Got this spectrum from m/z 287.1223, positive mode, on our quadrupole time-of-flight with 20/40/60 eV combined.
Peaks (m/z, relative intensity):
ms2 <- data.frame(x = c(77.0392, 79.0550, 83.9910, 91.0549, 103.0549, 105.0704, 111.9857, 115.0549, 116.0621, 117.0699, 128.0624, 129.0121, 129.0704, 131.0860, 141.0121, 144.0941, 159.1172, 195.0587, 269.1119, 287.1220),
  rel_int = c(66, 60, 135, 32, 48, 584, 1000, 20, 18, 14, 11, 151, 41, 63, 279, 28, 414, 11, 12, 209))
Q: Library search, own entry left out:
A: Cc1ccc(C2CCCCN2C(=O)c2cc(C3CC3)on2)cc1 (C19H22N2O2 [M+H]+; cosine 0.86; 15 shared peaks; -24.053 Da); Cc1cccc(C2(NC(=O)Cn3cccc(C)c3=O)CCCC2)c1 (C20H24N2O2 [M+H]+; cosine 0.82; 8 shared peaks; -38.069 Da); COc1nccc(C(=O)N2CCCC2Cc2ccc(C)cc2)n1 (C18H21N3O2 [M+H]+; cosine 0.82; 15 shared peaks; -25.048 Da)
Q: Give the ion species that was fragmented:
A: [M+H]+
Q: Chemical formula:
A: C16H18N2OS
Q: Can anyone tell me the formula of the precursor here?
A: C16H19N2OS+
Q: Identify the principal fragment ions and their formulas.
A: 159.1172 C12H15+; 141.0121 C5H5N2OS+; 129.0121 C4H5N2OS+; 111.9857 C4H2NOS+; 105.0704 C8H9+
Q: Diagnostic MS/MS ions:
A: 91.0549 = benzyl/tropylium; 77.0392 = phenyl
Q: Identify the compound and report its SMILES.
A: Cc1ccc(CC2CCCN2C(=O)c2cscn2)cc1
